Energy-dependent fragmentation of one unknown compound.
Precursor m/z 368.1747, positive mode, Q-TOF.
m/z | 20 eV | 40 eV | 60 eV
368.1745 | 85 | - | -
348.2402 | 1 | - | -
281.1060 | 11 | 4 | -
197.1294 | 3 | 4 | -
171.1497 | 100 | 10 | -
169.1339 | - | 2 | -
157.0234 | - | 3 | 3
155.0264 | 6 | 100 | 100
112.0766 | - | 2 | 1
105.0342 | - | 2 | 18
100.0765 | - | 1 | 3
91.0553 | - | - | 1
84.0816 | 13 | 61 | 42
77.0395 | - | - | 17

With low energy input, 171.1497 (C9H19N2O+) is the prominent product ion; with high energy input, 155.0264 (C8H8ClO+) is.
Precursor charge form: [M+H]+
Main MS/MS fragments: 281.1060 C14H18ClN2O2+, 171.1497 C9H19N2O+, 155.0264 C8H8ClO+, 105.0342 C7H5O+, 84.0816 C5H10N+, 77.0395 C6H5+
Elemental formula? C18H26ClN3O3
Predicted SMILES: c1(Cl)cc(CNC(=O)N2CCCC2CN2CCOCC2)ccc1OC
